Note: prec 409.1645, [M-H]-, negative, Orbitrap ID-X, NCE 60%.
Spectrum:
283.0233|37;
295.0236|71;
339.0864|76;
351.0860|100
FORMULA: C24H26O6
SMILES: o1c2cc3c(c(O)c2c(=O)c2c(CC=C(C)C)c(OC)c(O)cc12)CCC(C)(C)O3
NAME: 3-isomangostin
